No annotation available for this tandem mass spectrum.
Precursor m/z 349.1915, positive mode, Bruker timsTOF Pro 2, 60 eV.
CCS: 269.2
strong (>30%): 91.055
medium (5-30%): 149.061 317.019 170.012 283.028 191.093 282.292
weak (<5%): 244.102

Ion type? [M+H]+
So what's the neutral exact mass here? 348.1838
What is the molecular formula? C22H24N2O2
RDB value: 12
Structural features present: amide, benzene ring, pyrrolidine
Identity: 1-benzoyl-2-(3-benzylazetidine-1-carbonyl)pyrrolidine
Compound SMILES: C(=O)(c1ccccc1)N1CCCC1C(=O)N1CC(Cc2ccccc2)C1
